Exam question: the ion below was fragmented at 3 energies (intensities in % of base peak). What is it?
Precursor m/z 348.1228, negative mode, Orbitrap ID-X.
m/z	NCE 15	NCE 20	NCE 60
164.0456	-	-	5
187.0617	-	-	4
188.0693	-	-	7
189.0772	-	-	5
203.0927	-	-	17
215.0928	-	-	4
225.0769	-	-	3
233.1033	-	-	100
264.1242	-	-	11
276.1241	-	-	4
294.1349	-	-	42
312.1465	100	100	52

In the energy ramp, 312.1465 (C16H18N5O2-) starts as the base peak and 233.1033 (C11H13N4O2-) ends as it.
- Adduct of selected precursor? [M+Cl]-
- Assigned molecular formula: C16H19N5O2
- Connectivity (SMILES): Cc1nc(N2CCOCC2)nc(C)c1NC(=O)c1ccncc1
